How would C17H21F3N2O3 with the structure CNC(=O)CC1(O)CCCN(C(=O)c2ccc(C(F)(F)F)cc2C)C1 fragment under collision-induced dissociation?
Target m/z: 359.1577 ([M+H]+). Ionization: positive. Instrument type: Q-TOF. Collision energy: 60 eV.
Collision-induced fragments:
Tall: 159.042 109.045 187.038
Medium: 139.036
Short: 119.030 96.081
Collision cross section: 180.7
